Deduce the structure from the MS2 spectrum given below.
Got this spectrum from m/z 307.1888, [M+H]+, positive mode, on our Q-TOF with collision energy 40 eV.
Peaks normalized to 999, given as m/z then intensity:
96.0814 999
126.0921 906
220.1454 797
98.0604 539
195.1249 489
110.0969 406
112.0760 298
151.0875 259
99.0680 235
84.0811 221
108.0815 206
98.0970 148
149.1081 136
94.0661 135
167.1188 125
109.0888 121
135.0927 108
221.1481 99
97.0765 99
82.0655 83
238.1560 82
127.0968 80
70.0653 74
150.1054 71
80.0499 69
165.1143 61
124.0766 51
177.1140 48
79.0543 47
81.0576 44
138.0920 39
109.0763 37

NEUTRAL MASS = 306.1804
PRECURSOR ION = C14H23N6O2+
FRAGMENTS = 220.1454 C12H18N3O+; 195.1249 C9H15N4O+; 126.0921 C7H12NO+; 98.0604 C5H8NO+; 96.0814 C6H10N+
DIAGNOSTIC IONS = 84.0811 = tetrahydropyridinium (piperidine type)
FORMULA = C14H22N6O2
RDBE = 7
GROUPS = alcohol; tertiary amine; piperidine
SMILES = CCCc1nc(CN2CCCC(O)(Cn3ccnn3)C2)no1
